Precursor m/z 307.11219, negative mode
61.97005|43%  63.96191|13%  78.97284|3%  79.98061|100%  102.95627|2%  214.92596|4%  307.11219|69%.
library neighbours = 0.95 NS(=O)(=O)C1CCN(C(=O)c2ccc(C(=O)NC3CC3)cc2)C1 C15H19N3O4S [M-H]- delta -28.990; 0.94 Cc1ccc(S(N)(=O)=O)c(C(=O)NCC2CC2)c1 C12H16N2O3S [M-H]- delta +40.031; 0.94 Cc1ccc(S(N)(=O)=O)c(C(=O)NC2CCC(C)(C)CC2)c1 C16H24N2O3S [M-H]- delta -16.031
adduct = [M-H]-
formula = C15H20N2O3S
smiles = Cc1cccc(C2(C(=O)N3CCC(S(N)(=O)=O)C3)CC2)c1
instrument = Orbitrap ID-X
collision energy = merged NCE 20/30/60
